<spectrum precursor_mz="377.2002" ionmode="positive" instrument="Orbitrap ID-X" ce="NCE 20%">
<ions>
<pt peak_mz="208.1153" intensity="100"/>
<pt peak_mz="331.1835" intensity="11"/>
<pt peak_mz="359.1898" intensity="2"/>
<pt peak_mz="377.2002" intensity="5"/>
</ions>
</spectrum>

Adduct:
[M+H]+
Formula:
C19H28N4O2S
Assigned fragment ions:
208.1153 C12H18NS+
How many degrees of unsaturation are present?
8
Predicted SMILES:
n1c(Cn2cc(C3(O)CCOCC3)nn2)sc2c1CC(C)(C)CC2(C)C
